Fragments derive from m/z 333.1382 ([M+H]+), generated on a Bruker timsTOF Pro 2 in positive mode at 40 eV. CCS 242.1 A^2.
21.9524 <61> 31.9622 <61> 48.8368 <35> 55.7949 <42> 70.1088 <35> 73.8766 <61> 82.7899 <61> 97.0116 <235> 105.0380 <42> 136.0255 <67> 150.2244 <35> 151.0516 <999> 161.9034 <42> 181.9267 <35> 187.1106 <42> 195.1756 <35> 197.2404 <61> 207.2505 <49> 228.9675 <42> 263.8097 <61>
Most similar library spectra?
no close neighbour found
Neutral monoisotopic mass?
332.1307
Molecular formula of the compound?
C16H20N4O2S
What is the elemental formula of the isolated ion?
C16H21N4O2S+
Contained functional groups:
methoxy; tertiary amine; urea; pyridine; piperazine; thiophene
Structure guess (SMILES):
COc1ncccc1NC(=O)N1CCN(Cc2ccsc2)CC1
